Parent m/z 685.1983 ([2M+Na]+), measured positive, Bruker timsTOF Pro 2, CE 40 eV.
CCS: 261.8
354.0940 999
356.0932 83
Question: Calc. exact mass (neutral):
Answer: 331.1042
Question: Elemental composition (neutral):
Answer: C18H18FNO2S
Question: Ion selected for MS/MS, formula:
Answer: C36H36F2N2NaO4S2+
